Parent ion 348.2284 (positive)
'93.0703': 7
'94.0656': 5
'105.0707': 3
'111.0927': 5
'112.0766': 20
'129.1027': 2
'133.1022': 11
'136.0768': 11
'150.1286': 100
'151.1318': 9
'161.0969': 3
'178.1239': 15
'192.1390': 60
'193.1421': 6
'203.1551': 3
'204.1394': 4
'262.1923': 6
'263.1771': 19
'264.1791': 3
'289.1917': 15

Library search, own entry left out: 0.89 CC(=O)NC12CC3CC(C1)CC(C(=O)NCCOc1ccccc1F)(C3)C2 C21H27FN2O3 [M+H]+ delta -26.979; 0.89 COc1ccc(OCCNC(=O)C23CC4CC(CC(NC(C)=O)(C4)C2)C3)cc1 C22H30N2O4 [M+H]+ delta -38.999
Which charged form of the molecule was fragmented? [M+H]+
Formula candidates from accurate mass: C19H29N3O3 (+0.7 ppm), C13H30N7O2P (+3.6 ppm), C17H28F3N3O (+7.7 ppm); 19 CHNOPSFCl formulas within 10 ppm
Elemental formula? C19H29N3O3
Identify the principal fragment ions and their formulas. 289.1917 C17H25N2O2+; 263.1771 C15H23N2O2+; 192.1390 C12H18NO+; 178.1239 C11H16NO+; 150.1286 C10H16N+; 136.0768 C8H10NO+; 133.1022 C10H13+; 112.0766 C6H10NO+
Structure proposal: CC(=O)NC12CC3CC(C1)CC(C(=O)NCCNC(=O)C1CC1)(C3)C2
MS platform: Bruker timsTOF Pro 2
CE: 40 eV
CCS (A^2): 185.4
